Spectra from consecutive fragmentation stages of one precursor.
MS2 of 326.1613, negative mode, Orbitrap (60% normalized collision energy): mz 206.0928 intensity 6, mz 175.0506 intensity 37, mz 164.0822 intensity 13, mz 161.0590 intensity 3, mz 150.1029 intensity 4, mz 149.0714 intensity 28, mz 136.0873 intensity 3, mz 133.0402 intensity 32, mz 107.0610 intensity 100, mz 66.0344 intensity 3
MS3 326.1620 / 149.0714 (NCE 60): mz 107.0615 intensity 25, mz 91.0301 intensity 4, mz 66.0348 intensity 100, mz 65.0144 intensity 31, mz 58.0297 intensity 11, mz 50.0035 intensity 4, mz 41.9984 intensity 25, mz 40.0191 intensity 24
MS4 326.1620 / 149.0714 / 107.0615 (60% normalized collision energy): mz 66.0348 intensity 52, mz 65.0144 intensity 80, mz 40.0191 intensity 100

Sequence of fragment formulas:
C17H20N5O2-, minus C9H11N3O gives C8H9N2O-, minus C2H2O gives C6H7N2-
How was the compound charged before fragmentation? [M-H]-. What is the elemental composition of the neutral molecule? C17H21N5O2. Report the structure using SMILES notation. CC(=O)Nc1cccc(NC(=O)CN2Cc3cn[nH]c3C(C)C2)c1.
